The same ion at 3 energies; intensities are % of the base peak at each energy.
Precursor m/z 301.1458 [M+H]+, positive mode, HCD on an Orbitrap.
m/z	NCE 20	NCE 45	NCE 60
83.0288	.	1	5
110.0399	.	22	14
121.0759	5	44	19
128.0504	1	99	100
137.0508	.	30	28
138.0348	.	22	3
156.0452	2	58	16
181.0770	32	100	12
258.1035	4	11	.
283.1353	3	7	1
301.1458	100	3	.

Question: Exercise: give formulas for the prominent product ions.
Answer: 258.1035 C14H13FN3O+, 181.0770 C9H10FN2O+, 138.0348 C7H5FNO+, 137.0508 C7H6FN2+, 121.0759 C7H9N2+, 110.0399 C6H5FN+
Question: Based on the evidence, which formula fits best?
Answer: C16H17FN4O
Question: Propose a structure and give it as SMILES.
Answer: c1cc(F)c(C)nc1C(=O)N1CCN(c2ccccn2)CC1
